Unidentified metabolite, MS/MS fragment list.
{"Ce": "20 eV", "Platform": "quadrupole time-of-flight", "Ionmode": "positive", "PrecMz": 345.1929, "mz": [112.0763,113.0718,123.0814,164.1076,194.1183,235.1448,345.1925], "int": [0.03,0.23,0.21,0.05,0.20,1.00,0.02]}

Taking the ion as [M+H]+, the neutral mass is 345.1929 - 1.0073 = 344.1856 Da.
We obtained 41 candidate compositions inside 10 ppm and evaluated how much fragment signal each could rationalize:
C11H24N10OS +0.3 ppm, 100%
C15H25FN4O4 -1.0 ppm, 100%
C18H24N4O3 +2.3 ppm, 100%
C16H29N2O4P -2.5 ppm, 100%
C13H25ClN8O +4.8 ppm, 100%
Equal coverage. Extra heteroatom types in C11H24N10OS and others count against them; C18H24N4O3 stands (+2.3 ppm, RDBE 9).
Subformula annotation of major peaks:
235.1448 C13H19N2O2+, loss of C5H6N2O
194.1183 C11H16NO2+, loss of C7H9N3O
164.1076 C10H14NO+, loss of C8H11N3O2
113.0718 C5H9N2O+, loss of C13H16N2O2
112.0763 C6H10NO+, loss of C12H15N3O2
Observed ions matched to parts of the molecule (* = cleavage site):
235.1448 *C1C(C)OCCN1Cc1noc2c1CCCC2
112.0763 *CN1CCOC(C)C1*
Match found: C18H24N4O3 / CC1OCCN(Cc2noc3c2CCCC3)C1c1nc(C2CC2)no1
